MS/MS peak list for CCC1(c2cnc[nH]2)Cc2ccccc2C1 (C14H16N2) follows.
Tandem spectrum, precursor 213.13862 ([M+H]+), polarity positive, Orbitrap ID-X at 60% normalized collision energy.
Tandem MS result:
183.09203 : 100
117.07000 : 83
69.04475 : 62
91.05429 : 60
145.10138 : 50
105.06999 : 39
130.07790 : 24
81.04478 : 21
115.05437 : 14
143.08575 : 13
169.07638 : 13
129.07005 : 9
